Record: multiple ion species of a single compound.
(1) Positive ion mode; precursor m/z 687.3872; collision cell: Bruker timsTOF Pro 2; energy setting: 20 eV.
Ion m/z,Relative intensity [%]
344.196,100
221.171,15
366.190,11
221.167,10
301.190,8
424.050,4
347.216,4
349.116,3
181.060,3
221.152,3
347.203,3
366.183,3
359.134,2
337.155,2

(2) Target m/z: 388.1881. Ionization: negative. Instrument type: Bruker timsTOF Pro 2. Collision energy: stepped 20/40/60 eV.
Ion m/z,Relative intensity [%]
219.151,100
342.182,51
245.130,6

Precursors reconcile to 343.1900 from 687.3872 as [2M+H]+; 343.1899 from 388.1881 as [M+HCOO]-.
FORMULA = C19H25N3O3
FRAGMENTS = from the [M+HCOO]- precursor, 342.182 C19H24N3O3-, 245.130 C14H17N2O2-, 219.151 C13H19N2O-
SMILES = Cc1ccccc1C(C)(C)CNC(=O)CNC(=O)NCc1ccco1
